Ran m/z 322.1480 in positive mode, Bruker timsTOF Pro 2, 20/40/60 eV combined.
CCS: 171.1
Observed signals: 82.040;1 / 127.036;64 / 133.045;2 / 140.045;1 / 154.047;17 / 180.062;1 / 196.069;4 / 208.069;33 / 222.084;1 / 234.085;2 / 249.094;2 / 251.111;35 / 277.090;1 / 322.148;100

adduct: [M+H]+
formula: C15H17F2N5O
smiles: c1(Cc2c(F)cccc2F)nnc2n1CCN(C(=O)NCC)C2
